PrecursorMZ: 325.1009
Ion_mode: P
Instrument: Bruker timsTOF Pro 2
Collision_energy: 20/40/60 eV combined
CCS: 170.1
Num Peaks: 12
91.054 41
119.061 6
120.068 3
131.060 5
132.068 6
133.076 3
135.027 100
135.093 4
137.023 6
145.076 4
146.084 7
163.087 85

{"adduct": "[M+H]+", "precursor_ion": "C18H17N2O2S+", "fragments": "163.087 C9H11N2O+; 135.027 C8H7S+; 91.054 C7H7+", "formula": "C18H16N2O2S", "rdbe": "12", "groups": "amide; lactam; thioether; benzene ring", "smiles": "CN1C(=O)CN(C(=O)C2CSc3ccccc32)c2ccccc21"}
